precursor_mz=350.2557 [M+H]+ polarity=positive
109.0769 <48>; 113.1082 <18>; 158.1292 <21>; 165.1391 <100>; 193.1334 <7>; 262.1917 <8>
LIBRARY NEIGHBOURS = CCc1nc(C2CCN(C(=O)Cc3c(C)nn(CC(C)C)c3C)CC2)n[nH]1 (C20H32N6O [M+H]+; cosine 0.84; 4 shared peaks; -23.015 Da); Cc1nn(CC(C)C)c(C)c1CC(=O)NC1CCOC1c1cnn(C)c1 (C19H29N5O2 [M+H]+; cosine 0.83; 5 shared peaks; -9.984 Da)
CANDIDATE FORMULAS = C18H31N5O2 (+1.9 ppm), C16H36N3O3P (-2.9 ppm), C15H35N5O2S (-7.8 ppm); 12 CHNOPSFCl formulas within 10 ppm
FORMULA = C18H31N5O2
SMILES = Cc1nn(CC(C)C)c(C)c1CC(=O)N1CCCN(CC(N)=O)CC1
INSTRUMENT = Bruker timsTOF Pro 2
COLLISION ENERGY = 40 eV
CCS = 183.2
